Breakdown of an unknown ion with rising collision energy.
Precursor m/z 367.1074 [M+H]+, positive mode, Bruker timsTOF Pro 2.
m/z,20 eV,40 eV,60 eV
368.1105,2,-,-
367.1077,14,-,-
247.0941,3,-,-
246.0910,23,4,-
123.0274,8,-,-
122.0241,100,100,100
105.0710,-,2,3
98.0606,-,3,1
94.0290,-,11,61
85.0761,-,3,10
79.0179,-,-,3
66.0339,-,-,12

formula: C15H18N4O5S
smiles: Cc1noc(C)c1S(=O)(=O)N1CCN(C(=O)c2ccc(O)nc2)CC1
